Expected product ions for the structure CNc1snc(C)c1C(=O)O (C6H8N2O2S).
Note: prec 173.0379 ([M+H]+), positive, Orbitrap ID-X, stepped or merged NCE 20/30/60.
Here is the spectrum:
{"Mz": [42.0337, 44.9792, 74.0056, 82.0284, 84.9739, 86.0056, 114.0005, 128.0162, 155.0271, 173.0378],
 "rel": [33, 20, 12, 3, 2, 3, 10, 7, 100, 54],
 "ion": ["", "", "", "", "", "C3H4NS+", "C4H4NOS+", "C5H6NOS+", "C6H7N2OS+", "C6H9N2O2S+"]}
